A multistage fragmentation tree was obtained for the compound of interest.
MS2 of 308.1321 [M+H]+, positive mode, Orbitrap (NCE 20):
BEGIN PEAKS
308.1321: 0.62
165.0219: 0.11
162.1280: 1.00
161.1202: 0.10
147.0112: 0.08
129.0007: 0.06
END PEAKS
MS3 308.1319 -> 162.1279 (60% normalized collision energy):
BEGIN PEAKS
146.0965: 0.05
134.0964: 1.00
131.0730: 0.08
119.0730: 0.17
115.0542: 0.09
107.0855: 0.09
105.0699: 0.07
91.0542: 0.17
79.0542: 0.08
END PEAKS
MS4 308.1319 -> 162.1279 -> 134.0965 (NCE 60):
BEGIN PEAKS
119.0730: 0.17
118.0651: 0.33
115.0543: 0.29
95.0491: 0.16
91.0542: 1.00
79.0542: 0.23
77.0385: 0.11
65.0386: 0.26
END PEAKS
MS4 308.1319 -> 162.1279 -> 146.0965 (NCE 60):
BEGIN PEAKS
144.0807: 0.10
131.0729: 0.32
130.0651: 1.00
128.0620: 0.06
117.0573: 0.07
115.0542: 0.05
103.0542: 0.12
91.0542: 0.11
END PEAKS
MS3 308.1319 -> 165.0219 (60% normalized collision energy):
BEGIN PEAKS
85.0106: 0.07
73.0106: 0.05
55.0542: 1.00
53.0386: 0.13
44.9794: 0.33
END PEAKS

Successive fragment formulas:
C16H22NO3S+ -(C5H6O3S)-> C11H16N+ -(C2H4)-> C9H12N+
C16H22NO3S+ -(C5H6O3S)-> C11H16N+ -(CH4)-> C10H12N+
FORMULA: C16H21NO3S
SMILES: Cc1cc(C)c2c(c1)N(C(=O)C1CCS(=O)(=O)C1)CCC2
